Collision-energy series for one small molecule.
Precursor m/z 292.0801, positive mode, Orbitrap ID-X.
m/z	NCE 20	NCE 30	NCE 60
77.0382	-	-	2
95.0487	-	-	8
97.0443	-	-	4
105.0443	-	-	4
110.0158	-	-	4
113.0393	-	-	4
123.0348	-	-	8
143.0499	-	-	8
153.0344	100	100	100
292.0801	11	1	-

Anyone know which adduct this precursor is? [M+H-H2O]+
Best-fit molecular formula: C15H16FNO3S
Canonical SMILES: COc1ccc(C(=O)NCC(C)(O)c2cccs2)cc1F
